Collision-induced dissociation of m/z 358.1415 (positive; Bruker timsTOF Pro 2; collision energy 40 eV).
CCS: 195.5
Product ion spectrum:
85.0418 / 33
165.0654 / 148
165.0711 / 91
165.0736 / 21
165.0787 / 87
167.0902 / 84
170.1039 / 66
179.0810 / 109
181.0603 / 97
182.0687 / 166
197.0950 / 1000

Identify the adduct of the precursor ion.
[M+Na]+
Which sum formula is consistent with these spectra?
C21H21NO3
Compound:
N-[(4-methoxyphenyl)(phenyl)methyl]-2,5-dimethylfuran-3-carboxamide
Which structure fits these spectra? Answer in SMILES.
COc1ccc(C(NC(=O)c2cc(C)oc2C)c2ccccc2)cc1
